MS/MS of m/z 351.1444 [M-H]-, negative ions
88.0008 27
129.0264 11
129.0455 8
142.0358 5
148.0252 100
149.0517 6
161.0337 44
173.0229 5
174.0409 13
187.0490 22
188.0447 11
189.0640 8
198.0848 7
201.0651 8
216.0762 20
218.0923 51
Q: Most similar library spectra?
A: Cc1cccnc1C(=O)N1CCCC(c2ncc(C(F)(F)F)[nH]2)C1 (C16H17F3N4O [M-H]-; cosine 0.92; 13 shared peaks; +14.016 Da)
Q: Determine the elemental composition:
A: C17H19F3N4O
Q: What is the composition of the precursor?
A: C17H18F3N4O-
Q: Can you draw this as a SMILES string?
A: CCc1cnccc1C(=O)N1CCCC(c2ncc(C(F)(F)F)[nH]2)C1
Q: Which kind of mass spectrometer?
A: Bruker timsTOF Pro 2
Q: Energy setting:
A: 60 eV
Q: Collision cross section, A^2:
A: 179.3
